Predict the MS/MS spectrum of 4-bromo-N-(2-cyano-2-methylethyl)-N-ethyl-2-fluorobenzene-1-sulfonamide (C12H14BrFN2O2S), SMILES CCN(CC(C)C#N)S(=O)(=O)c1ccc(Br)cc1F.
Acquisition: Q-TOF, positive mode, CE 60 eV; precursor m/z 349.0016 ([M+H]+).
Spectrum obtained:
68.0477 [29][C4H6N+] 74.0155 [91][C6H2+] 82.0659 [42][C5H8N+] 94.0217 [999][C6H3F+] 160.9398 [374] 172.9398 [566][C6H3BrF+] 188.9331 [184] 188.9407 [53] 200.9422 [57] 236.8983 [26]
